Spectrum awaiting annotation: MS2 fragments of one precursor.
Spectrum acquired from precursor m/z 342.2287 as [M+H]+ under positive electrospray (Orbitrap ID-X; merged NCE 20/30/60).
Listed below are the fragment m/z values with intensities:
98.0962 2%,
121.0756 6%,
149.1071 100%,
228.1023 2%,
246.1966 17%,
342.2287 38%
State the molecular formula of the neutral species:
C19H27N5O
What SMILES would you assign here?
Cn1nc2c(c1CN1CCC(COc3cnccn3)CC1)CCCC2
Name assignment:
2-methyl-3-({4-[(pyrazin-2-yloxy)methyl]piperidin-1-yl}methyl)-4,5,6,7-tetrahydro-2H-indazole
